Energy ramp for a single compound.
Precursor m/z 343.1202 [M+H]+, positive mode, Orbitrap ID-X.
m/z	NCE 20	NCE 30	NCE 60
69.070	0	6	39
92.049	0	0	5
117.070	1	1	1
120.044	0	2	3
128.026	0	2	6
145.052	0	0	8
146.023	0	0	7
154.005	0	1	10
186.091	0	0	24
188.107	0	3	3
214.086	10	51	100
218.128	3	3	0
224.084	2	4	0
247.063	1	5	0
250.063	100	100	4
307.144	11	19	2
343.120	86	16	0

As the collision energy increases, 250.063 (C13H13ClNO2+) gives way to 214.086 (C13H12NO2+) as the dominant ion.
Product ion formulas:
307.144 C19H19N2O2+; 250.063 C13H13ClNO2+; 214.086 C13H12NO2+; 186.091 C12H12NO+; 154.005 C7H5ClNO+; 69.070 C5H9+
Top-ranked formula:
C19H19ClN2O2
Deduced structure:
O=C(Nc1ccccc1)c1ccc(Cl)c(NC(=O)C2CCCC2)c1
